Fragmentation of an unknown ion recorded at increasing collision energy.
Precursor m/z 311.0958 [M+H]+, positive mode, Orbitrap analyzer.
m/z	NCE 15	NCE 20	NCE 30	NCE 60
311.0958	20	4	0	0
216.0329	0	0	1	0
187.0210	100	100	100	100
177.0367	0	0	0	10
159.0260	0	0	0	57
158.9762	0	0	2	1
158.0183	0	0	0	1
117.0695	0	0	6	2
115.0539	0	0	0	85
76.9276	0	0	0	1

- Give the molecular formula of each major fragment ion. 187.0210 C11H7OS+, 159.0260 C10H7S+
- Molecular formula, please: C16H14N4OS
- Proposed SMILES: O=C(c1ccc(-c2ccsc2)cc1)N1CC(n2nccn2)C1
